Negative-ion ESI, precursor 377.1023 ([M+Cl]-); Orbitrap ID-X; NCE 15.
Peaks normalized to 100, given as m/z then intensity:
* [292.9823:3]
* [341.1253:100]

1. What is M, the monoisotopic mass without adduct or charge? 342.1328
2. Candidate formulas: C17H18N4O4 (+0.3 ppm), C19H25Cl2F (+3.4 ppm), C18H19FN4S (+4.2 ppm); 34 CHNOPSFCl formulas within 5 ppm
3. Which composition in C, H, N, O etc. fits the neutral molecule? C17H18N4O4
4. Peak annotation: 341.1253 C17H17N4O4-
5. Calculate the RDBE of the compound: 11
6. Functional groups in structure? amide, piperazine, furan, pyrimidine
7. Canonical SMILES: C1CC1c1nc(C(=O)N2CCN(C(=O)c3ccoc3)CC2)cc(=O)[nH]1
